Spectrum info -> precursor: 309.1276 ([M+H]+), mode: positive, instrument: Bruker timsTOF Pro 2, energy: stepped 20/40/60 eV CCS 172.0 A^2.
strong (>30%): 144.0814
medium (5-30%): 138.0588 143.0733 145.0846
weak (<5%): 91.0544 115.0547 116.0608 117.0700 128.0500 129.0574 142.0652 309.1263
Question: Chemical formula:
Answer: C15H20N2O3S
Question: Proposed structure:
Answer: CCS(=O)(=O)CCNC(=O)Cc1c[nH]c2cc(C)ccc12
Question: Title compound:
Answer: N-[2-(ethanesulfonyl)ethyl]-2-(6-methyl-1H-indol-3-yl)acetamide
